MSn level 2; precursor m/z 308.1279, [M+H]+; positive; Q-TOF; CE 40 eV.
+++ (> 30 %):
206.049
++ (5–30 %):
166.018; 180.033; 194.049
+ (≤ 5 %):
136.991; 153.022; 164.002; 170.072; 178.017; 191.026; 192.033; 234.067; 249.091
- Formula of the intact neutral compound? C14H18ClN5O
- In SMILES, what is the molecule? N#Cc1cnc(N2CCCN(CC(=O)NC)CC2)c(Cl)c1
- Which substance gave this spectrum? 2-[4-(3-chloro-5-cyanopyridin-2-yl)-1,4-diazepan-1-yl]-N-methylacetamide
